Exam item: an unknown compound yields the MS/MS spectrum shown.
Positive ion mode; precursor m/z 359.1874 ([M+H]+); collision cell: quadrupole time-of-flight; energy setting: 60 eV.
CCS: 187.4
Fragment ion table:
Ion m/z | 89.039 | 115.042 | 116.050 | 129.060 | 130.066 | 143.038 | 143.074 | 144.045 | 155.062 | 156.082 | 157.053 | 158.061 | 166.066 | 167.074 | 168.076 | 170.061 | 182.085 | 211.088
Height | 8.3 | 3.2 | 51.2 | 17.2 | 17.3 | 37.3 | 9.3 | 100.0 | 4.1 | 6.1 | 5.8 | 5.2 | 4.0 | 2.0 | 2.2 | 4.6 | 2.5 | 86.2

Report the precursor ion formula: C22H23N4O+. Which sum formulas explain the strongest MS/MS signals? 211.088 C13H11N2O+; 144.045 C9H6NO+; 116.050 C8H6N+. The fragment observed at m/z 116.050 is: C8H6N+. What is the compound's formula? C22H22N4O. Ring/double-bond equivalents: 14. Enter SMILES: N#CCCCn1cc(C(=O)N(Cc2ccccn2)C2CC2)c2ccccc21. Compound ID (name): 1-(3-cyanopropyl)-N-cyclopropyl-N-[(pyridin-2-yl)methyl]-1H-indole-3-carboxamide.
